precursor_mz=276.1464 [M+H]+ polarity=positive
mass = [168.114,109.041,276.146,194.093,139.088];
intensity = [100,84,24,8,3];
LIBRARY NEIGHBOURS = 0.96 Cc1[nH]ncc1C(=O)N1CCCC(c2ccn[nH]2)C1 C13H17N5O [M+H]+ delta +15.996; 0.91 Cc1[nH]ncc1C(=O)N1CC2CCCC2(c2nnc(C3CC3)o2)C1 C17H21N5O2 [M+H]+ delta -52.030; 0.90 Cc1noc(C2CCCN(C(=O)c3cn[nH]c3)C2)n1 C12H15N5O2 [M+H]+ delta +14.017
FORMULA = C13H17N5O2
PRECURSOR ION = C13H18N5O2+
FRAGMENTS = 194.093 C9H12N3O2+; 168.114 C8H14N3O+; 109.041 C5H5N2O+
SMILES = Cc1noc(C2CCCN(C(=O)c3cn[nH]c3C)C2)n1
INSTRUMENT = Bruker timsTOF Pro 2
COLLISION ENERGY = 20 eV
CCS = 160.2
